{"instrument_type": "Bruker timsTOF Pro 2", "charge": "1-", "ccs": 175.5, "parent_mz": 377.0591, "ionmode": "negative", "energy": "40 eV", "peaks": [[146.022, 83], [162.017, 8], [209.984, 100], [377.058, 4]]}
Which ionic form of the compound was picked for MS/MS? [M-H]-. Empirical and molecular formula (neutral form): C15H14F4N2O3S. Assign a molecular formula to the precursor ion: C15H13F4N2O3S-. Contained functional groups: methoxy; sulfonamide; benzene ring; pyridine; trifluoromethyl; aryl fluoride. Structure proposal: COCC(NS(=O)(=O)c1ccc(C(F)(F)F)nc1)c1ccc(F)cc1.
